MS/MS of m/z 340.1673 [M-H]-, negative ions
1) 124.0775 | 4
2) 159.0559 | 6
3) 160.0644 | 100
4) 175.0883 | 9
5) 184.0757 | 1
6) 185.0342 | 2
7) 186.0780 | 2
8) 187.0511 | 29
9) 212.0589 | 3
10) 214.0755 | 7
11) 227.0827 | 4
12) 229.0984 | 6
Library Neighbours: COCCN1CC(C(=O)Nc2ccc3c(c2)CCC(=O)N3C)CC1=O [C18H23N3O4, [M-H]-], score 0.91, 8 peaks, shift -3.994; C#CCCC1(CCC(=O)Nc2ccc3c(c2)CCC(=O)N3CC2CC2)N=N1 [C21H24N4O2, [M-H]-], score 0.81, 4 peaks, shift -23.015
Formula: C19H23N3O3
Fragments: 229.0984 C13H13N2O2-, 227.0827 C13H11N2O2-, 214.0755 C12H10N2O2-, 187.0511 C10H7N2O2-, 175.0883 C10H11N2O-, 160.0644 C9H8N2O-, 159.0559 C9H7N2O-, 124.0775 C7H10NO-
Groups: amide, lactam, benzene ring
Smiles: O=C1CC(C(=O)Nc2ccc3c(c2)CCC(=O)N3C)CN1CC1CC1
Instrument: Bruker timsTOF Pro 2
Collision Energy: 60 eV
Ccs: 194.9
